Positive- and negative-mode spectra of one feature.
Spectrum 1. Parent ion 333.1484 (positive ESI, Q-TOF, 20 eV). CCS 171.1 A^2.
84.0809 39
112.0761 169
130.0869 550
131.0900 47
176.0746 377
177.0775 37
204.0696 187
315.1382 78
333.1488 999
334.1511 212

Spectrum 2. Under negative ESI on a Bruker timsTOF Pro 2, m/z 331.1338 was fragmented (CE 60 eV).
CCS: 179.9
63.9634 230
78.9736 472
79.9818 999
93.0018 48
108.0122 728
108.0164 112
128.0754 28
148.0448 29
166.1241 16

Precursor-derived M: 332.1411 from 333.1484 as [M+H]+; 332.1411 from 331.1338 as [M-H]-.
Q: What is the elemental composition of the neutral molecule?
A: C14H24N2O5S
Q: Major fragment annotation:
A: from the [M-H]- precursor, 108.0122 C2H6NO2S-; 93.0018 C2H5O2S-; 79.9818 H2NO2S-; 78.9736 HNO2S-; 63.9634 O2S-
Q: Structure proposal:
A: CCS(=O)(=O)N1CCC(C(=O)N2CCCC(C(=O)O)C2)CC1
